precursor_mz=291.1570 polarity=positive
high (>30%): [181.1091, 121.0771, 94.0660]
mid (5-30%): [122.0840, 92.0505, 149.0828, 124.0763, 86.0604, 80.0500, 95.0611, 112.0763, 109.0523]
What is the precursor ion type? [M+H]+
Candidate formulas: C13H18N6O2 (+2.1 ppm), C10H22ClF3N4 (+4.2 ppm), C8H19ClN10 (+5.0 ppm), C12H22N2O6 (+6.7 ppm), C15H27ClOS (+9.0 ppm); 22 CHNOPSFCl formulas within 10 ppm
Which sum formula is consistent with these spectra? C13H18N6O2
RDBE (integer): 8
2D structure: COC1CN(Cc2nc(C3CC3)no2)CC1c1c[nH]nn1
Instrument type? Bruker timsTOF Pro 2
Energy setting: 40 eV
CCS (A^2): 169.3
